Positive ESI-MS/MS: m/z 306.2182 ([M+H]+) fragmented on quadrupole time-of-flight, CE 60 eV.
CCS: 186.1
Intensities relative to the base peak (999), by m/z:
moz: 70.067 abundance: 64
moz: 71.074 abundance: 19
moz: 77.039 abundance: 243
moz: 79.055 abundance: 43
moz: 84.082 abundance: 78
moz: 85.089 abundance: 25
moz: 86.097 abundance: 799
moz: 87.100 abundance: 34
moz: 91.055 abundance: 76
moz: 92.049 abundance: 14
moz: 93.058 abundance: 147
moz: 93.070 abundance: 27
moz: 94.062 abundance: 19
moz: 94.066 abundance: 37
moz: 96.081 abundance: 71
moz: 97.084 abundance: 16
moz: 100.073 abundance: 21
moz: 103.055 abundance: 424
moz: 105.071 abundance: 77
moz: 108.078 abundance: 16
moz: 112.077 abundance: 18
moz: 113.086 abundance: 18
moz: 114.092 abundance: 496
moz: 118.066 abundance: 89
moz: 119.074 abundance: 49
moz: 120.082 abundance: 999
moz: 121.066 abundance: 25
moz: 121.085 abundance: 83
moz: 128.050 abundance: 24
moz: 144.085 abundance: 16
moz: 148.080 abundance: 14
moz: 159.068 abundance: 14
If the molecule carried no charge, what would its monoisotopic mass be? 305.2103. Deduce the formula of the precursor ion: C17H28N3O2+. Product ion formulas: 120.082 C8H10N+, 118.066 C8H8N+, 114.092 C6H12NO+, 103.055 C8H7+, 93.058 C6H7N+, 86.097 C5H12N+, 84.082 C5H10N+, 77.039 C6H5+. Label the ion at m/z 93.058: C6H7N+. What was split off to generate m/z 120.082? C9H18N2O2. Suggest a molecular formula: C17H27N3O2. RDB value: 6. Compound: N-{4-[2-(dimethylamino)ethyl]phenyl}-4,6-dimethylmorpholine-2-carboxamide. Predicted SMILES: CC1CN(C)CC(C(=O)Nc2ccc(CCN(C)C)cc2)O1.
